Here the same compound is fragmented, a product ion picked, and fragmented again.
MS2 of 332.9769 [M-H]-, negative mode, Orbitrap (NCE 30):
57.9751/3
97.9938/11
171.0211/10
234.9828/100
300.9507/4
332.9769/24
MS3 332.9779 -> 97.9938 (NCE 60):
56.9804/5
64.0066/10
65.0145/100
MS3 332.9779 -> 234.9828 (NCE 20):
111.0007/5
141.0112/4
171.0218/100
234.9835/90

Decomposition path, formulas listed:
C11H10ClN2O4S2- -(C8H8ClO4S)-> C3H2N2S-
FORMULA	C11H11ClN2O4S2
SMILES	COc1cc(S(=O)(=O)Nc2nccs2)c(OC)cc1Cl
